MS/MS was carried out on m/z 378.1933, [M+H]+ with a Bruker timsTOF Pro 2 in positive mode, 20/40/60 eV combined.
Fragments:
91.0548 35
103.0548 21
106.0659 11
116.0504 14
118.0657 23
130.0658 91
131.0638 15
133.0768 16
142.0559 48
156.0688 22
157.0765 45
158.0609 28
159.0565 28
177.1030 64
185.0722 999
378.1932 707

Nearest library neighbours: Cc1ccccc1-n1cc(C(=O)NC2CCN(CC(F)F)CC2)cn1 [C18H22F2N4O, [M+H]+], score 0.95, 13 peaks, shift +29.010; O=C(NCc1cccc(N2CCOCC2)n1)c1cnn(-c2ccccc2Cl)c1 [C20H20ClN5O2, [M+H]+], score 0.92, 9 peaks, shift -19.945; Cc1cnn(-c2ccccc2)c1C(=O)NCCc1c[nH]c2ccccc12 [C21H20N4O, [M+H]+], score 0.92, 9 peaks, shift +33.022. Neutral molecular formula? C21H23N5O2. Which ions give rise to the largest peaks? 185.0722 C11H9N2O+, 177.1030 C10H13N2O+, 157.0765 C10H9N2+, 130.0658 C9H8N+, 91.0548 C7H7+. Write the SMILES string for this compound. Cc1ccccc1-n1cc(C(=O)NCc2cccc(N3CCOCC3)n2)cn1.
